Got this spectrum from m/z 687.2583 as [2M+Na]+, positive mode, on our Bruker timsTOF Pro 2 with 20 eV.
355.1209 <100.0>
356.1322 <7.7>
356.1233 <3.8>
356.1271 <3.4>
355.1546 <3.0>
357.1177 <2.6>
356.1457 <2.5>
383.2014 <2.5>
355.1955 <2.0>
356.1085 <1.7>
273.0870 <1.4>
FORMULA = C15H19F3N2O3
